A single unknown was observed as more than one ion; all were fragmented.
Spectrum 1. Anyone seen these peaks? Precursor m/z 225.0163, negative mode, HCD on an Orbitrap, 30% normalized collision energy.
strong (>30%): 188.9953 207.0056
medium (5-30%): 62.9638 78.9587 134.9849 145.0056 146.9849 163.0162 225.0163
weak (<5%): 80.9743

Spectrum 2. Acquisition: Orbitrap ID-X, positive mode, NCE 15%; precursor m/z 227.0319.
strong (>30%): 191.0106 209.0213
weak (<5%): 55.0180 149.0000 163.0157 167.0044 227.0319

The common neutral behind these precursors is 226.0236 from 225.0163 as [M-H]-, 226.0246 from 227.0319 as [M+H]+.
Q: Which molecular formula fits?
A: C6H11O7P
Q: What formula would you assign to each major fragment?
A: from the [M-H]- precursor, 207.0056 C6H8O6P-, 188.9953 C6H6O5P-, 163.0162 C5H8O4P-, 134.9849 C3H4O4P-, 62.9638 O2P-
Q: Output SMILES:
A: O=C(O)CCC(CP(=O)(O)O)C(=O)O
